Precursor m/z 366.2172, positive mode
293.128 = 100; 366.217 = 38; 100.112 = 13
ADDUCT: [M+H]+
CANDIDATE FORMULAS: C22H27N3O2 (-1.1 ppm), C13H29FN7O2P (-1.4 ppm), C15H27N9S (-3.0 ppm), C19H28FN3O3 (-4.2 ppm); 17 CHNOPSFCl formulas within 5 ppm
FORMULA: C22H27N3O2
PRECURSOR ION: C22H28N3O2+
FRAGMENTS: 293.128 C18H17N2O2+, 100.112 C6H14N+
SMILES: CCN(CC)CCn1c(=O)c(Cc2ccc(OC)cc2)nc2ccccc21
NAME: Caroverine
INSTRUMENT: Orbitrap ID-X
COLLISION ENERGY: 20% (normalized)
